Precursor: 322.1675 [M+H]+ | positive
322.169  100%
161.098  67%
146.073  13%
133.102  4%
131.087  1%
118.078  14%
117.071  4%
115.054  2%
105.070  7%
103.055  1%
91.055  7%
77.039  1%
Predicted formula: C18H19N5O. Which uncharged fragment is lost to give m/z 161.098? C7H7N5. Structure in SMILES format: c1(C(=O)Nc2cnn(-c3ncccn3)c2)ccc(C(C)(C)C)cc1. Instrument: Bruker timsTOF Pro 2. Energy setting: 20/40/60 eV combined.
